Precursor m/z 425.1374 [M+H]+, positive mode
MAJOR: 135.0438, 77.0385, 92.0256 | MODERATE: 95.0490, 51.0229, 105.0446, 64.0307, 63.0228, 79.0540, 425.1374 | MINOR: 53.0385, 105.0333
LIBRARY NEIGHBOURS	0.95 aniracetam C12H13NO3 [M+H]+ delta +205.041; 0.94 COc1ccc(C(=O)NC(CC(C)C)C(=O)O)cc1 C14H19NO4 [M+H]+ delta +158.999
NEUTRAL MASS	424.1302
FORMULA	C22H21ClN4O3
FRAGMENTS	135.0438 C8H7O2+, 95.0490 C6H7O+, 79.0540 C6H7+, 77.0385 C6H5+, 64.0307 C5H4+, 63.0228 C5H3+, 53.0385 C4H5+, 51.0229 C4H3+
GROUPS	amide, methoxy, benzene ring, piperazine, aryl chloride
SMILES	COc1ccccc1C(=O)N1CCN(c2ccc(=O)n(-c3cccc(Cl)c3)n2)CC1
NAME	2-(3-CHLOROPHENYL)-6-[4-(2-METHOXYBENZOYL)PIPERAZIN-1-YL]-2,3-DIHYDROPYRIDAZIN-3-ONE
INSTRUMENT	Orbitrap ID-X, MSn scans merged into one pseudo-MS2
COLLISION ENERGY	merged NCE 20/30/40/60
